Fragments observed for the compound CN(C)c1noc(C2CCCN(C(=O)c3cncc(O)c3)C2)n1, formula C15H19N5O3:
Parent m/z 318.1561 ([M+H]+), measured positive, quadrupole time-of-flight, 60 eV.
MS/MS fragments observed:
above 30% of base peak:
94.029 [C5H4NO+]
5-30%:
76.019 [C5H2N+] / 122.024 [C6H4NO2+]
below 5%:
109.052 / 151.051 [C7H7N2O2+]
Ion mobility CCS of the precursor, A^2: 173.0
